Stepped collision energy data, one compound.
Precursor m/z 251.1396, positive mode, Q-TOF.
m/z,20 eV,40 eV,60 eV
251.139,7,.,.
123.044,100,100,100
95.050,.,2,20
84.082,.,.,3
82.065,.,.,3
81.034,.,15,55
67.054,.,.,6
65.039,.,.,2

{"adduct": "[M+H]+", "fragments": "123.044 C7H7O2+, 95.050 C6H7O+, 81.034 C5H5O+", "formula": "C13H18N2O3", "smiles": "Cc1cc(C(=O)N2CCC(C(N)=O)CC2)c(C)o1"}
